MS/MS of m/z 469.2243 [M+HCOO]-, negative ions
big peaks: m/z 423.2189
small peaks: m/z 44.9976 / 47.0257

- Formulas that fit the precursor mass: C23H33FO6 (0.0 ppm), C27H28N4O (-0.5 ppm), C16H30F6N4O2 (-2.8 ppm), C25H33N2O2P (-4.4 ppm); 45 CHNOPSFCl formulas within 5 ppm
- Molecular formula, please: C27H28N4O
- Neutral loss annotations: CH2O2 (formic acid from the adduct) to 423.2189
- 2D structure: N1CCC(C(C(=O)NCc2ccccc2)n2c(-c3ccccc3)nc3ccccc32)CC1
- Instrument: Orbitrap ID-X
- Collision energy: NCE 15
